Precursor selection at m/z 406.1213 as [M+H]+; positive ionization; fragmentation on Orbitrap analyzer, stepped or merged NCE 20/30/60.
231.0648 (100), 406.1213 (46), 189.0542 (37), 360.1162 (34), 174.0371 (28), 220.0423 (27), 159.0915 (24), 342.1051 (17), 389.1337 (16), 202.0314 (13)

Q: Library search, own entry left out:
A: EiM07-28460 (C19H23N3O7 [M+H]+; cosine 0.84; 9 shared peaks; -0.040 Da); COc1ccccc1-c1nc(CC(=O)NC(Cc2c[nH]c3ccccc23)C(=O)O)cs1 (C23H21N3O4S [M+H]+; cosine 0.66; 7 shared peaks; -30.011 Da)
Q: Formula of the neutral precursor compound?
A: C22H19N3O3S
Q: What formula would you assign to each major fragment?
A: 360.1162 C21H18N3OS+, 342.1051 C21H16N3S+, 202.0314 C11H8NOS+, 174.0371 C10H8NS+, 159.0915 C10H11N2+
Q: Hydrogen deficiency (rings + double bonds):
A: 15
Q: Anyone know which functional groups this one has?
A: carboxylic acid, amide, benzene ring, indole, thiazole
Q: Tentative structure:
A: O=C(Cc1csc(-c2ccccc2)n1)NC(Cc1c[nH]c2ccccc12)C(=O)O
